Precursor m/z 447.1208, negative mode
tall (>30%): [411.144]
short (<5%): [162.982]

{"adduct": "[M+Cl]-", "formula": "C22H19F3N4O", "fragments": "411.144 C22H18F3N4O-", "smiles": "O=C(Nc1cc(F)cc(F)c1)C1CCCN(c2ccnc(-c3ccc(F)cc3)n2)C1", "instrument": "Orbitrap ID-X", "collision_energy": "20% (normalized)"}
